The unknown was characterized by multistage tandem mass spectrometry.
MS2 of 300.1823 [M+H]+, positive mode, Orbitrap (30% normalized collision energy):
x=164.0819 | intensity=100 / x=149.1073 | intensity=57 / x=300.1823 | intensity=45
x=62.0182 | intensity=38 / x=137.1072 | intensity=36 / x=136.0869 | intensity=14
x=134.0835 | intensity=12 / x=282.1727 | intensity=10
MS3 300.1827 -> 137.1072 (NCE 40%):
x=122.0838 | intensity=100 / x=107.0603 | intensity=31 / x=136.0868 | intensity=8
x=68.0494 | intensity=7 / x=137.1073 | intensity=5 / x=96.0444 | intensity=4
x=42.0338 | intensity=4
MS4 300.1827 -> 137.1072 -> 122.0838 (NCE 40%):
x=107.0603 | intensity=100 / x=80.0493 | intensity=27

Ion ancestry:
C16H22N5O+ -(C8H9N3O)-> C8H13N2+ -(CH3)-> C7H10N2+
Formula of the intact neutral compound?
C16H21N5O
Molecular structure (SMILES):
Cc1nc2n(n1)CC(C(=O)Nc1ccccc1N(C)C)CC2
